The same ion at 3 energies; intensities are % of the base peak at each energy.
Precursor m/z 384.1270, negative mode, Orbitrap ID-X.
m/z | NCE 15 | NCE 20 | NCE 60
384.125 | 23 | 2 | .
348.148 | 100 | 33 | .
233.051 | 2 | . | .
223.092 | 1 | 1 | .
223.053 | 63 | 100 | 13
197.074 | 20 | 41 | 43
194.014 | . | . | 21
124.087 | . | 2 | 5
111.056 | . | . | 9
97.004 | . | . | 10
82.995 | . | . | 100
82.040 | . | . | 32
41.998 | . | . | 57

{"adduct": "[M+Cl]-", "fragments": "348.148 C16H22N5O2S-, 41.998 CNO-", "formula": "C16H23N5O2S", "smiles": "C(CC)n1nccc1NC(=O)NC(CC)C(=O)NCc1cccs1"}
